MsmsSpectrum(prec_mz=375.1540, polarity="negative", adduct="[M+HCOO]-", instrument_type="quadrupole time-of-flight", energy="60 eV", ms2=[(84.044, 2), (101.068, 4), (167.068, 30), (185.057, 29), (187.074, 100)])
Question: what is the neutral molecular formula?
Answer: C16H21F3N2O2
Question: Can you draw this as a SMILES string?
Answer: CC(=O)NC(C)C(=O)NCC(C)(C)c1cccc(C(F)(F)F)c1
